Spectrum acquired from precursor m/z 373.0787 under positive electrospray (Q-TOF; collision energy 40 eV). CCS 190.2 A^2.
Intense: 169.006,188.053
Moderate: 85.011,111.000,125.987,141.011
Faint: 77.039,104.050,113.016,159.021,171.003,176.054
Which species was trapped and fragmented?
[M+H]+
Molecular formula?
C19H17ClN2O2S
Assigned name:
3-chloro-5-methoxy-N-[2-(2-phenyl-1,3-thiazol-4-yl)ethyl]benzamide
Which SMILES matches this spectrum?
COc1cc(Cl)cc(C(=O)NCCc2csc(-c3ccccc3)n2)c1
